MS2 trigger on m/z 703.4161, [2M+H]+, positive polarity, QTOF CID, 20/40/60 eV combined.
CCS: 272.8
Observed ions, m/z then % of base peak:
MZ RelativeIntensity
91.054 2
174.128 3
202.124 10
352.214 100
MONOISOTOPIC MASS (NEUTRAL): 351.2059. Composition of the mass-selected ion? C40H51N10O2+. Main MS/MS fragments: 352.214 C20H26N5O+, 202.124 C13H16NO+, 174.128 C12H16N+. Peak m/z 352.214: C20H26N5O+. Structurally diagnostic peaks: 91.054 = benzyl/tropylium. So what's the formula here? C20H25N5O. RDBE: 11. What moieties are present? amide; tertiary amine; nitrile; benzene ring; piperidine; pyrazole. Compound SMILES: CC(C)n1cc(C#N)c(NC(=O)C2CCCN(Cc3ccccc3)C2)n1.
